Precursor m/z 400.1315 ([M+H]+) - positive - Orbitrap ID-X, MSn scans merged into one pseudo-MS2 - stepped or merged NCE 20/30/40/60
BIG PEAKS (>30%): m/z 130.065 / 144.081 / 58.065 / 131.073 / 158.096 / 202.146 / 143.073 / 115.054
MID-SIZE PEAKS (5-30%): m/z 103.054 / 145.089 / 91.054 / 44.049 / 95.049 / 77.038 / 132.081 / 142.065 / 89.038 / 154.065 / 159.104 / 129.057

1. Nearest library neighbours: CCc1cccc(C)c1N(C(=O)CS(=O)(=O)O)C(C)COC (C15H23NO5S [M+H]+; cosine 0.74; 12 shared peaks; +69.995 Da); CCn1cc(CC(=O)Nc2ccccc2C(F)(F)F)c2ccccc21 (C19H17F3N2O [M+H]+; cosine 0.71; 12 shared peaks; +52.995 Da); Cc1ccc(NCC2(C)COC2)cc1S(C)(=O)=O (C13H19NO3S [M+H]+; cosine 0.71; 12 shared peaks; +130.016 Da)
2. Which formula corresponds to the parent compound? C18H20F3N3O2S
3. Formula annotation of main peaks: 202.146 C13H18N2+; 158.096 C11H12N+; 144.081 C10H10N+; 143.073 C10H9N+; 131.073 C9H9N+; 130.065 C9H8N+; 115.054 C9H7+; 58.065 C3H8N+
4. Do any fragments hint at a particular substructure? 91.054 = benzyl/tropylium
5. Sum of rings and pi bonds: 9
6. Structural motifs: tertiary amine; aniline nitrogen; sulfonamide; benzene ring; piperidine; trifluoromethyl
7. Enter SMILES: c1cc2c(cc1C)C1CN(C)CCC1N2S(=O)(=O)c1c[nH]c(C(F)(F)F)c1
